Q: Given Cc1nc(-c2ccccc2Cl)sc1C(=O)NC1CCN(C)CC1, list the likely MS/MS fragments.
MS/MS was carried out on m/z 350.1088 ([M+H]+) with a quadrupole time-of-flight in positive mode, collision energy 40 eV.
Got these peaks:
- STRONG (30-100%): 207.999 [C10H7ClNS+]; 235.994 [C11H7ClNOS+]
- MEDIUM (5-30%): 70.065 [C4H8N+]; 70.995; 98.097 [C6H12N+]
- WEAK (0-5%): 166.972
